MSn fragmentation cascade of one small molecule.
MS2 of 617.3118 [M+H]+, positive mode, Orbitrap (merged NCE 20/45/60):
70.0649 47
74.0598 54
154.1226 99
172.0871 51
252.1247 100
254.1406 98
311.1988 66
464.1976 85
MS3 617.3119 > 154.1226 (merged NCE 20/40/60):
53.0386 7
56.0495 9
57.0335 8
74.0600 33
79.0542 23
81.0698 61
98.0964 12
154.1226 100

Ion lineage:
C33H42ClN8O2+ -(C24H26ClN7O)-> C9H16NO+
- So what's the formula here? C33H41ClN8O2
- Is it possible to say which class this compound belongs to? Diazinanes / Piperazines
- Annotated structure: CCC(=O)NC1CCC(N2C(=O)N(c3ccccc3Cl)Cc3cnc(Nc4ccc(N5CCN(C)CC5)c(C)c4)nc32)CC1
